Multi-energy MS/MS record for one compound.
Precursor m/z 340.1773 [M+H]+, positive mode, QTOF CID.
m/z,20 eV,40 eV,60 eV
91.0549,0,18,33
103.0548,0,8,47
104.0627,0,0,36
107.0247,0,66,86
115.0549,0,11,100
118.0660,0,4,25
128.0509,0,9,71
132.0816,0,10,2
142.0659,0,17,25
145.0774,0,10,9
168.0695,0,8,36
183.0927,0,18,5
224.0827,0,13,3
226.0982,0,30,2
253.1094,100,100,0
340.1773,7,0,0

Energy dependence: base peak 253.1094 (C14H13N4O+) at low CE -> 115.0549 (C9H7+) at high CE.
1. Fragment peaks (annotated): 253.1094 C14H13N4O+; 224.0827 C13H10N3O+; 145.0774 C9H9N2+; 142.0659 C10H8N+; 132.0816 C9H10N+; 128.0509 C9H6N+; 118.0660 C8H8N+; 115.0549 C9H7+
2. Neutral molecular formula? C18H21N5O2
3. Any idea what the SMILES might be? n1cnc2onc(C)c2c1NCC(c1ccccc1)N1CCOCC1
